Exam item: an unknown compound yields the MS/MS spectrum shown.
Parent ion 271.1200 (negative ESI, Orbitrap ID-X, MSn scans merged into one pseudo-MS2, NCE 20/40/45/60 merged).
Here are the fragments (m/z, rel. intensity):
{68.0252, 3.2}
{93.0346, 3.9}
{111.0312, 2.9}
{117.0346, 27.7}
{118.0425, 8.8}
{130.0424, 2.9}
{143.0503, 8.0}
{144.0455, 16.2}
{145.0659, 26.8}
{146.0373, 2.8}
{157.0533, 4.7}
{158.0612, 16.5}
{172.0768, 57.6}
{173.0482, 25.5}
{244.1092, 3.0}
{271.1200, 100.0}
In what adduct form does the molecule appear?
[M-H]-
Which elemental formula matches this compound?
C14H16N4O2
Substructures:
amide, methoxy, benzene ring, pyrrolidine
Putative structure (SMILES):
COc1ccc(C2CCN(C(=O)c3cn[nH]n3)C2)cc1
Proper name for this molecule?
4-[3-(4-methoxyphenyl)pyrrolidine-1-carbonyl]-1H-1,2,3-triazole
